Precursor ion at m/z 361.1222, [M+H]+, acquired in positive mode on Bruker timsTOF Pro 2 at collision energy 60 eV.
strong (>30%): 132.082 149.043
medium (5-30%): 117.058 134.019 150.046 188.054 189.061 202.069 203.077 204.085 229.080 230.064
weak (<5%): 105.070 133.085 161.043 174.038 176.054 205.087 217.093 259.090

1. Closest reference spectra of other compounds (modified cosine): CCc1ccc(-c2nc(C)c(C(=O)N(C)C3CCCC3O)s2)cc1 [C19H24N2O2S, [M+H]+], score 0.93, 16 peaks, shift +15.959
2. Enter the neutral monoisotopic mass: 360.1144
3. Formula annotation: C18H20N2O4S
4. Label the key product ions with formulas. 230.064 C13H12NOS+, 204.085 C12H14NS+, 203.077 C12H13NS+, 189.061 C11H11NS+, 188.054 C11H10NS+
5. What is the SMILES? CCc1ccc(-c2nc(C)c(C(=O)N3CCOC(C(=O)O)C3)s2)cc1
